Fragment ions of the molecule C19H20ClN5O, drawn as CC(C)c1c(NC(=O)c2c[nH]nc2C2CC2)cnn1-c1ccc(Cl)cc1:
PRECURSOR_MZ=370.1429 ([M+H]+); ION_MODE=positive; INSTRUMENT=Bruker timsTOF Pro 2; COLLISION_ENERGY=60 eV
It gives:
(80.0499, 89); (90.0346, 4); (107.0610, 100); (108.0447, 5); (111.0001, 9); (132.0679, 9); (135.0561, 46); (138.0113, 22); (150.0119, 5); (169.0776, 4); (183.0928, 11); (194.0476, 4)
